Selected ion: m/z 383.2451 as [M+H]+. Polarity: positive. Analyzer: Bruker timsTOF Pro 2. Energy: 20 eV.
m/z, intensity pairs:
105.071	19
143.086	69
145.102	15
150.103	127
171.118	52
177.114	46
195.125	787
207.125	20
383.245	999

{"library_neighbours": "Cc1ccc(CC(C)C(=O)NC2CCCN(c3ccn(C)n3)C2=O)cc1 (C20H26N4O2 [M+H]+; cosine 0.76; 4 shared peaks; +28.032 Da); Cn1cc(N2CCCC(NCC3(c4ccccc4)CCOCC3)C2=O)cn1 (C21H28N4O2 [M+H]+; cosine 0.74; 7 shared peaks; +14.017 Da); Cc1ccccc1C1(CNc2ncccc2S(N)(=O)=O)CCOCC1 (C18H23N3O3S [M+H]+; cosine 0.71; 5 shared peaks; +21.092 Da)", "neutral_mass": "382.2369", "candidate_formulas": "C21H35ClN2O2 (-2.3 ppm), C22H30N4O2 (+2.5 ppm), C12H34N10S2 (-8.1 ppm); 43 CHNOPSFCl formulas within 10 ppm", "formula": "C22H30N4O2", "smiles": "C1COCCC1(CNC1CCCN(c2cnn(C)c2)C1=O)c1ccccc1C"}
